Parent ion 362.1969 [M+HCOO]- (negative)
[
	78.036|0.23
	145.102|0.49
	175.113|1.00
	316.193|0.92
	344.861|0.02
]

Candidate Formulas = C9H25F2N7O3 (0.0 ppm), C19H27NO3 (-1.3 ppm), C14H28ClN5O (+1.4 ppm), C14H27F4NO2 (+2.9 ppm), C12H24FN7O2 (+3.6 ppm); 13 CHNOPSFCl formulas within 10 ppm
Formula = C19H27NO3
Fragments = 316.193 C19H26NO3-, 175.113 C12H15O-, 145.102 C11H13-, 78.036 C5H4N-
Rdbe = 7
Smiles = Cc1ccccc1C1(CNC(=O)C2(O)CCCC2)CCOCC1
Instrument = Bruker timsTOF Pro 2
Collision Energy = 40 eV
Ccs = 186.5
